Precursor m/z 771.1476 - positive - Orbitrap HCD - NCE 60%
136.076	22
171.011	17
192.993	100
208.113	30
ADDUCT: [M+Na]+
FORMULA: C37H36N2O9S3
CLASS: Benzenoids > Benzene and substituted derivatives > Phenylmethylamines
GROUPS: aniline nitrogen, sulfonic acid, benzene ring
SMILES: CCN(Cc1cccc(S(=O)(=O)[O-])c1)c1ccc(C(=C2C=CC(=[N+](CC)Cc3cccc(S(=O)(=O)O)c3)C=C2)c2ccccc2S(=O)(=O)O)cc1
NAME: Brillant blue
